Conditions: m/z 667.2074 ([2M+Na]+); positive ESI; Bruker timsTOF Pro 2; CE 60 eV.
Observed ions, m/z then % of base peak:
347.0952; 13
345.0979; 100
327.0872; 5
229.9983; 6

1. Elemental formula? C16H19ClN2O3
2. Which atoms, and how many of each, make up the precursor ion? C32H38Cl2N4NaO6+
